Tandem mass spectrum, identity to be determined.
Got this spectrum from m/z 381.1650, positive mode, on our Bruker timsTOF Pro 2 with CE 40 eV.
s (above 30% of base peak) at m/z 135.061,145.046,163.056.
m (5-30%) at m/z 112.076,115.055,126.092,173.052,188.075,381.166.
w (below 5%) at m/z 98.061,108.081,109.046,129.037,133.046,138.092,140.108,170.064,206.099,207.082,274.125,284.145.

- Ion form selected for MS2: [M+H]+
- Which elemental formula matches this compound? C19H25FN2O3S
- Putative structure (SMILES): CN=S1(=O)CCC2(CC1)CN(C(=O)C1CC1c1cccc(F)c1)CCO2
